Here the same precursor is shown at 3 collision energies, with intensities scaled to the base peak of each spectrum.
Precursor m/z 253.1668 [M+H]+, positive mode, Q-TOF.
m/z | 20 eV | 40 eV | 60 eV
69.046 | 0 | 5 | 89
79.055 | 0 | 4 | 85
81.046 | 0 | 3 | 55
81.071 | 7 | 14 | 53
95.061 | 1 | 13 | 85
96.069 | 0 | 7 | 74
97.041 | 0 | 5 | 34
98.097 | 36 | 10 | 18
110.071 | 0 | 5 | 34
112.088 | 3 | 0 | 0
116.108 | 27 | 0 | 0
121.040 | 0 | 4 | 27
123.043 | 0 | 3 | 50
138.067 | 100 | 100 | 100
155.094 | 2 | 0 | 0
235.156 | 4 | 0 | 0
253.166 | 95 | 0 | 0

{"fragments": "138.067 C6H8N3O+, 123.043 C7H7O2+, 121.040 C6H5N2O+, 116.108 C6H14NO+, 110.071 C5H8N3+, 98.097 C6H12N+, 97.041 C4H5N2O+, 96.069 C5H8N2+", "formula": "C12H20N4O2", "smiles": "C(=O)(Nc1cn(C)nc1C)NC1CCCCC1O", "name": "3-(1,3-dimethyl-1H-pyrazol-4-yl)-1-[(1S,2S)-2-hydroxycyclohexyl]urea"}
